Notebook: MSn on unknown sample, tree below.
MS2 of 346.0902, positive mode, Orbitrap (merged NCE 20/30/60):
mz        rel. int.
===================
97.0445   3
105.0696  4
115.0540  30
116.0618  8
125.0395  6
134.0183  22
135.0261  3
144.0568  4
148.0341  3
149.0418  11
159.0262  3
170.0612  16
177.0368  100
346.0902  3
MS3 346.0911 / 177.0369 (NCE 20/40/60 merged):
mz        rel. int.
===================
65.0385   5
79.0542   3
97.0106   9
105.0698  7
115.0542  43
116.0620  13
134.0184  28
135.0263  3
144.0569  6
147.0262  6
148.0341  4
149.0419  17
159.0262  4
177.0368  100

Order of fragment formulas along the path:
C18H17FNO3S+, minus C8H8FNO2 gives C10H9OS+
adduct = [M+H]+
formula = C18H16FNO3S
smiles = O=C(COc1ccccc1F)NCCc1ccc(-c2ccoc2)s1
